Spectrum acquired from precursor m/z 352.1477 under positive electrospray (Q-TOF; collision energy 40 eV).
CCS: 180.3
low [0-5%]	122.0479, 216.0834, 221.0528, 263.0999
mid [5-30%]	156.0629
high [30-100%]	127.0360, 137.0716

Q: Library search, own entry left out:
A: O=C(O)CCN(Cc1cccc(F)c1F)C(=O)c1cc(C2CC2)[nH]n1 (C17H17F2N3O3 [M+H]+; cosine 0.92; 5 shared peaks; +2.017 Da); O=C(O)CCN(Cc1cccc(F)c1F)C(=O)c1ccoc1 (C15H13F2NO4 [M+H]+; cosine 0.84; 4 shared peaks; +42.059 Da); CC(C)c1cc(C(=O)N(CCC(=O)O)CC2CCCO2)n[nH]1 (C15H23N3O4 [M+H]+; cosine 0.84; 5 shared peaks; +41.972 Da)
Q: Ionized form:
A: [M+H]+
Q: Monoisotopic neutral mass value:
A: 351.1394
Q: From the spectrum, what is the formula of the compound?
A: C17H19F2N3O3
Q: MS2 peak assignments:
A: 156.0629 C8H8F2N+, 127.0360 C7H5F2+
Q: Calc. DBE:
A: 9
Q: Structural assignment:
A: N(CCC(=O)O)(Cc1cccc(F)c1F)C(=O)c1cc(C(C)C)[nH]n1
Q: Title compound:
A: 3-{N-[(2,3-difluorophenyl)methyl]-1-[5-(propan-2-yl)-1H-pyrazol-3-yl]formamido}propanoic acid
